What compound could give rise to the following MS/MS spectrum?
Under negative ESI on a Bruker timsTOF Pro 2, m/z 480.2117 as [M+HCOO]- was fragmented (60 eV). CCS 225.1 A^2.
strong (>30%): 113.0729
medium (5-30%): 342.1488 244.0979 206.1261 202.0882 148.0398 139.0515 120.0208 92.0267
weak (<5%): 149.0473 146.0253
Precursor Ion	C26H30N3O6-
Formula	C25H29N3O4
Groups	amide; benzene ring; piperidine; pyrrolidine
Smiles	NC(=O)C1CCCN1C(=O)C1CCN(C(=O)c2ccc(OCc3ccccc3)cc2)CC1
